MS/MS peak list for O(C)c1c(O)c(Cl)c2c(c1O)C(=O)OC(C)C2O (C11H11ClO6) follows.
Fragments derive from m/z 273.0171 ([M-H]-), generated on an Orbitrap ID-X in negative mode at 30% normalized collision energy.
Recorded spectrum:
strong (>30%): 257.9923 [C10H7ClO6-]
medium (5-30%): 149.9958 [C7H2O4-] 178.0269 [C9H6O4-] 273.0160 [C11H10ClO6-]
weak (<5%): 150.0322 [C8H6O3-] 177.9905 [C8H2O5-] 194.0216 [C9H6O5-] 222.0163 [C10H6O6-]
